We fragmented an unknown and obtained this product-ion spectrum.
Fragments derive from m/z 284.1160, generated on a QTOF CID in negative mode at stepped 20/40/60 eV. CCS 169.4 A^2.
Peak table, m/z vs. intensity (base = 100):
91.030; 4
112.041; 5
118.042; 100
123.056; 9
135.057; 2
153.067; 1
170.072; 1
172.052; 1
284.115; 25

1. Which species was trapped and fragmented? [M-H]-
2. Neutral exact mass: 285.1226
3. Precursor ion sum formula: C14H14N5O2-
4. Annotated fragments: 123.056 C6H7N2O-; 118.042 C6H4N3-; 112.041 C5H6NO2-; 91.030 C5H3N2-
5. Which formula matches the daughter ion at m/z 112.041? C5H6NO2-
6. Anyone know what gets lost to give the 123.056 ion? C8H7N3O
7. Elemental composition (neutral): C14H15N5O2
8. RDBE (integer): 10
9. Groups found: nitrile; pyridine
10. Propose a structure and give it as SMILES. c1(C)noc(C2OCCC2CNc2cccnc2C#N)n1
11. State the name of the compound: 3-({[(2S,3S)-2-(3-methyl-1,2,4-oxadiazol-5-yl)oxolan-3-yl]methyl}amino)pyridine-2-carbonitrile
